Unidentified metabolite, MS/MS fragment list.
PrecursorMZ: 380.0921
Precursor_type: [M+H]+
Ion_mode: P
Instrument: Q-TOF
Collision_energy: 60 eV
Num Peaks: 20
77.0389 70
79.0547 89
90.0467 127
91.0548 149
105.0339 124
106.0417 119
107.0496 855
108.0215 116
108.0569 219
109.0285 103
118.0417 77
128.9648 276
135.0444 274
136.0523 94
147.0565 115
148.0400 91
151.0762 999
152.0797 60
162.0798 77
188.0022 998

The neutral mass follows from [M+H]+ as 380.0921 - 1.0073 = 379.0848 Da.
Mass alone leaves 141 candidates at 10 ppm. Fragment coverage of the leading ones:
C13H18FN3O7S -0.3 ppm, 100%
C14H22NO7PS -1.7 ppm, 100%
C10H18F4N5O2PS -1.8 ppm, 100%
C12H16F2N5O5P -2.3 ppm, 100%
C16H17N3O6S +2.7 ppm, 100%
Tie-break: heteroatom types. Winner C16H17N3O6S (+2.7 ppm, RDBE 10); runner-up C13H18FN3O7S needs more element kinds.
Fragment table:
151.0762 C9H11O2+, loss of C7H7N3O4S
148.0400 C8H6NO2+, loss of C8H12N2O4S
147.0565 C8H7N2O+, loss of C8H11NO5S
135.0444 C8H7O2+, loss of C8H11N3O4S
128.9648 C4HO3S+, loss of C12H17N3O3
107.0496 C7H7O+, loss of C9H11N3O5S; hydroxybenzyl
105.0339 C7H5O+, loss of C9H13N3O5S
91.0548 C7H7+, loss of C9H11N3O6S; benzyl/tropylium
90.0467 C7H6+, loss of C9H12N3O6S
Cleavage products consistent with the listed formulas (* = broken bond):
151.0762 *Cc1ccc(OC)c(OC)c1
135.0444 *c1ccc(OC)c(OC)c1
With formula C16H17N3O6S, the structure that explains the spectrum is COc1ccc(Cc2noc(-c3cc(S(N)(=O)=O)oc3C)n2)cc1OC.
